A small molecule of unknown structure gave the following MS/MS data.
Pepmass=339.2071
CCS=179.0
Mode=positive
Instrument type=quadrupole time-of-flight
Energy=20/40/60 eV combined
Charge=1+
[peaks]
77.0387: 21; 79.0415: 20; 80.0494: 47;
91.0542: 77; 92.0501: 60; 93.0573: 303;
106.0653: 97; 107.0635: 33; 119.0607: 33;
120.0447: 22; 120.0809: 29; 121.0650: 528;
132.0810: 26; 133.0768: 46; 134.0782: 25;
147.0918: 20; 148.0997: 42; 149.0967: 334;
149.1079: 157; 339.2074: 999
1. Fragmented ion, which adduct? [M+H]+
2. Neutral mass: 338.1994
3. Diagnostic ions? 91.0542 = benzyl/tropylium
4. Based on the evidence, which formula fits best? C21H26N2O2
5. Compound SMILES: CCC(CC(=O)N(Cc1ccncc1)C1CC1)c1ccc(OC)cc1
6. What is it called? N-cyclopropyl-3-(4-methoxyphenyl)-N-[(pyridin-4-yl)methyl]pentanamide
